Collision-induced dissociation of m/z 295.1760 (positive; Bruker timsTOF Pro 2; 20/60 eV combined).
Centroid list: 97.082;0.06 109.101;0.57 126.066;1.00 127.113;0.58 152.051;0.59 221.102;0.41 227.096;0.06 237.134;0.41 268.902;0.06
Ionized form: [M+H]+. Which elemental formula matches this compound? C14H22N4O3. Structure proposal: COc1cncnc1NC(=O)NC1CC(C)(C)OC1(C)C.
